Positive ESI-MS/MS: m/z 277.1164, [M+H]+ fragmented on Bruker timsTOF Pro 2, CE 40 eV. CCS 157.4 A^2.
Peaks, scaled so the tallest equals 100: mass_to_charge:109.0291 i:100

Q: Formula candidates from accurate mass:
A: C13H19F2O2P (+0.2 ppm), C12H15F3N2O2 (+2.0 ppm), C9H17ClN6O2 (-3.7 ppm), C6H18ClFN6O3 (-7.9 ppm); 20 CHNOPSFCl formulas within 10 ppm
Q: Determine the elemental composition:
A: C12H15F3N2O2
Q: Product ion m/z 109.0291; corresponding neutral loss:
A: C6H11F3N2
Q: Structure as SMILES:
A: FC(F)(F)CN1CCN(C(=O)c2ccoc2C)CC1
